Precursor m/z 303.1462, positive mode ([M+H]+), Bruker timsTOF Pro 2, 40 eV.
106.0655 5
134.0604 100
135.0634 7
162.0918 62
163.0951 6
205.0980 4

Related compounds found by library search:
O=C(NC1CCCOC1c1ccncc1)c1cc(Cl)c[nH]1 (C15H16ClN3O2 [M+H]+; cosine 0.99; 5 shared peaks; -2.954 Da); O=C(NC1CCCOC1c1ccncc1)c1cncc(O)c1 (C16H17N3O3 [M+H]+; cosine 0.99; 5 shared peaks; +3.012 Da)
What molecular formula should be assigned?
C15H18N4O3
In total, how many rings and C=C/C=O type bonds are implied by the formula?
9
Translate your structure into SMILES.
n1ccc(C2OCCCC2NC(=O)Nc2nocc2C)cc1
